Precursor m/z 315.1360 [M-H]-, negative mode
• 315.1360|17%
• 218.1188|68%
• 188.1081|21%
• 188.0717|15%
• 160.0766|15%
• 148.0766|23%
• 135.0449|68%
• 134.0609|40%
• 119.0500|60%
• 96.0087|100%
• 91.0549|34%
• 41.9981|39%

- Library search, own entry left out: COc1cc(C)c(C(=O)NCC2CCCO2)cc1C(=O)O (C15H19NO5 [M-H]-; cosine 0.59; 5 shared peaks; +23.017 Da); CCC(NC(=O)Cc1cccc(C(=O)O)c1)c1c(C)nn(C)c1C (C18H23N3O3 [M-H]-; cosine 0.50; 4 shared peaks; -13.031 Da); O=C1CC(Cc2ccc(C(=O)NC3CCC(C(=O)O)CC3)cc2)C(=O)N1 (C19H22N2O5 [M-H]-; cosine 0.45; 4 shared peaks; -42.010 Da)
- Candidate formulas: C14H21FN2O5 (-0.5 ppm), C14H27ClF2OS (-2.0 ppm), C17H20N2O4 (+3.1 ppm); 22 CHNOPSFCl formulas within 5 ppm
- Composition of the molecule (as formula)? C17H20N2O4
- Proposed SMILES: O=C1CC(Cc2ccc(C(=O)N3CCCC3CO)cc2)C(=O)N1
- MS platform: Orbitrap ID-X
- Collision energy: NCE 45
